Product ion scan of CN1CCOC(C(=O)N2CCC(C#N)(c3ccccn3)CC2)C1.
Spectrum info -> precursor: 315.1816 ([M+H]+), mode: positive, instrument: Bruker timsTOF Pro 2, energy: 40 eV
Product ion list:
tall (over 30%): m/z 100.0758
medium (5 to 30%): m/z 70.0658; 72.0813; 171.0923; 188.1185
short (up to 5%): m/z 315.1826
CCS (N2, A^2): 178.3
